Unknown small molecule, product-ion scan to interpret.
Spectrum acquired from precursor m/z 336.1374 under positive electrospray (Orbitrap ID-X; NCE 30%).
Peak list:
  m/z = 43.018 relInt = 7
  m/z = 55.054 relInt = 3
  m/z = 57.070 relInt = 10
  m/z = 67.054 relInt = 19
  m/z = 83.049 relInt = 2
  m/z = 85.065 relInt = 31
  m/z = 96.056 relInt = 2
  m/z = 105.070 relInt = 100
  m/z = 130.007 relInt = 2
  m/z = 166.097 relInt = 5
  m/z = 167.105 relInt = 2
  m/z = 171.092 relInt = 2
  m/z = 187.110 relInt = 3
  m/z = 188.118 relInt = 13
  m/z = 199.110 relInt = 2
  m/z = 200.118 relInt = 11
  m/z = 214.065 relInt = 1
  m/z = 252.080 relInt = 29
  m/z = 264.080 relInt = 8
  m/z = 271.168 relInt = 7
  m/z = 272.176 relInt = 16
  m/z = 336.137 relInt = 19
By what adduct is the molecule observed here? [M+H]+. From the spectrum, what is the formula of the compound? C16H21N3O3S. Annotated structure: Cc1cccc(CS(=O)(=O)Nc2cnn(C3CCOCC3)c2)c1.
